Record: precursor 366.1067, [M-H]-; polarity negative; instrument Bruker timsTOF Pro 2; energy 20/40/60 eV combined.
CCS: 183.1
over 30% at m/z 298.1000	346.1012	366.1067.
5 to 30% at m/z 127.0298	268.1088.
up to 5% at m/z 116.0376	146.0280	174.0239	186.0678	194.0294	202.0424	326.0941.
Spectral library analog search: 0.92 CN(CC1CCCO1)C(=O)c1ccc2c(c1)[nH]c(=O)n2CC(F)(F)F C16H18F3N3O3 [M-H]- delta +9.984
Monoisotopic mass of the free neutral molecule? 367.1144
Candidate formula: C17H16F3N3O3
Formula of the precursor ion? C17H15F3N3O3-
Identified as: N-ethyl-N-[(furan-3-yl)methyl]-2-oxo-3-(2,2,2-trifluoroethyl)-2,3-dihydro-1H-1,3-benzodiazole-5-carboxamide
Which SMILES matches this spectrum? c1(=O)[nH]c2ccc(C(=O)N(CC)Cc3ccoc3)cc2n1CC(F)(F)F
